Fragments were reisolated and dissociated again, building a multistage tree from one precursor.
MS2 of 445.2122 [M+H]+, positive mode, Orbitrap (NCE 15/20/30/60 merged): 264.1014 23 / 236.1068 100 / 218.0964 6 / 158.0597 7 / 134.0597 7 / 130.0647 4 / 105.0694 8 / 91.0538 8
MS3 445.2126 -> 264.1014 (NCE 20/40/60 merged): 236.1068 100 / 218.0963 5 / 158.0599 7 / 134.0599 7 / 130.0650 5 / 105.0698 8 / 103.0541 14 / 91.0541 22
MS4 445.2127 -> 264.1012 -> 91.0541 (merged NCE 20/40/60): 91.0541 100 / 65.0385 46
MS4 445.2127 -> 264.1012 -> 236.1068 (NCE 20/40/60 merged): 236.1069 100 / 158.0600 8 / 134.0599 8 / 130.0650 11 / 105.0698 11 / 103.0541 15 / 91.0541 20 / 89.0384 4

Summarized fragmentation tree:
C27H29N2O4+ -(C10H15NO2)-> C17H14NO2+ -(C10H7NO2)-> C7H7+
C27H29N2O4+ -(C10H15NO2)-> C17H14NO2+ -(CO)-> C16H14NO+
Q: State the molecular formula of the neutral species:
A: C27H28N2O4
Q: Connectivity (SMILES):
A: COc1ccc(CCNC(=O)C(Cc2ccccc2)N2Cc3ccccc3C2=O)cc1OC
